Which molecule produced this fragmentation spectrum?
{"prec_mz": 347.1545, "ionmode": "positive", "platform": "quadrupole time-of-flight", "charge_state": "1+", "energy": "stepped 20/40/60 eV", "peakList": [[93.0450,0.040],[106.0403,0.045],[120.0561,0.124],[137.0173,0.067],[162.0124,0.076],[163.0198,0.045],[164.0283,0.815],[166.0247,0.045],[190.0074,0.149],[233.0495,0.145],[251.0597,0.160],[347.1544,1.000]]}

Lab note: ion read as [M+H]+, so M = 347.1545 - 1.0073 = 346.1472 Da.
A 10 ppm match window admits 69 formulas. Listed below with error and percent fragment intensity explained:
C17H22N4O2S +2.5 ppm, 97%
C16H24ClFN2O3 +3.7 ppm, 85%
C15H24FN2O4P +4.2 ppm, 85%
C12H23ClN8S +5.0 ppm, 93%
C14H20F2N4O4 +5.7 ppm, 93%
Fragment-based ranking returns C17H22N4O2S; error = +2.5 ppm, RDBE = 9.
Can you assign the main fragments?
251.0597 C10H11N4O2S+, loss of C7H12
233.0495 C10H9N4OS+, loss of C7H14O
190.0074 C8H4N3OS+, loss of C9H19NO
164.0283 C7H6N3S+, loss of C10H17NO2
162.0124 C7H4N3S+, loss of C10H19NO2
137.0173 C6H5N2S+, loss of C11H18N2O2
Annotation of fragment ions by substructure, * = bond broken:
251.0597 *OCCNC(=O)c1cnc(-c2ncccn2)s1
233.0495 *CCNC(=O)c1cnc(-c2ncccn2)s1
190.0074 *C(=O)c1cnc(-c2ncccn2)s1
164.0283 *c1cnc(-c2ncccn2)s1
The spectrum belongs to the C17H22N4O2S compound CC1CCCCC1OCCNC(=O)c1cnc(-c2ncccn2)s1.
